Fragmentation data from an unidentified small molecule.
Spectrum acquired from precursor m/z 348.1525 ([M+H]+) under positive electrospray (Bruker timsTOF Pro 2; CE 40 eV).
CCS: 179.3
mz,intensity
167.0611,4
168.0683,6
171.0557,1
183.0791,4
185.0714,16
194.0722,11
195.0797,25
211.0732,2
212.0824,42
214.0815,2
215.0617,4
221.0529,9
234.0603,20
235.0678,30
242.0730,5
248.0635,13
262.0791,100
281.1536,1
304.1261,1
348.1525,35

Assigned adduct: [M+H]+. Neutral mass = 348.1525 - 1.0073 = 347.1452 Da.
Formula: C18H19F2N3O2, +2.0 ppm, RDBE 10 (one of 62 candidates at 10 ppm).
Proposed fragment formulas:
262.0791 C13H10F2N3O+, loss of C5H10O
248.0635 C12H8F2N3O+, loss of C6H12O
235.0678 C12H9F2N2O+, loss of C6H11NO
234.0603 C12H8F2N2O+, loss of C6H12NO
221.0529 C11H7F2N2O+, loss of C7H13NO
215.0617 C12H8FN2O+, loss of C6H12FNO
212.0824 C12H10N3O+, loss of C6H10F2O
Assigned: 6-(difluoromethoxy)-4-[2-(propan-2-yl)morpholin-4-yl]quinoline-3-carbonitrile / C18H19F2N3O2 / CC(C)C1CN(c2c(C#N)cnc3ccc(OC(F)F)cc23)CCO1
